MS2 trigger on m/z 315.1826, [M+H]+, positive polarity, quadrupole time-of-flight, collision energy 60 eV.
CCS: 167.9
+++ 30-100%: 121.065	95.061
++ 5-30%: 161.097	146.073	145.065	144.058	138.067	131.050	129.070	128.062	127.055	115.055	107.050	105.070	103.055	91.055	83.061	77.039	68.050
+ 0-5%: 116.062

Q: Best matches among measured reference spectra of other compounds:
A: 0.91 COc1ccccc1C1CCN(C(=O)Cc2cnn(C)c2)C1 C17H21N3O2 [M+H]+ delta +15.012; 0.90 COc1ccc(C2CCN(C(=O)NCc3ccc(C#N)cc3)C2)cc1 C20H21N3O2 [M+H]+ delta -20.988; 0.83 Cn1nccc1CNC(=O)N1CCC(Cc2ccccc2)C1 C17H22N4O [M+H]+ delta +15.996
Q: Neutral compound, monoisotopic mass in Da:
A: 314.1743
Q: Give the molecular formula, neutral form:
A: C17H22N4O2
Q: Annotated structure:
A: COc1ccc(C2CCN(C(=O)NCc3c[nH]nc3C)C2)cc1
